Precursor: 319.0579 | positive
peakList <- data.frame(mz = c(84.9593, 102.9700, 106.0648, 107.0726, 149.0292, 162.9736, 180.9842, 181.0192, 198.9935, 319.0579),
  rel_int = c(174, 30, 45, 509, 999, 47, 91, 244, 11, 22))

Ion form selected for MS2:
[M+H]+
Candidate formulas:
C8H16Cl2N4O5 (+2.7 ppm), C15H14N2O2S2 (+3.0 ppm), C10H16ClFO8 (-3.6 ppm), C14H16ClFO3S (+4.3 ppm); 47 CHNOPSFCl formulas within 5 ppm
Top-ranked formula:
C15H14N2O2S2
Enter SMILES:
Cc1nc2ccc(S(=O)(=O)Nc3ccccc3C)cc2s1
Which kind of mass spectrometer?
Orbitrap ID-X
Collision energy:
45% (normalized)
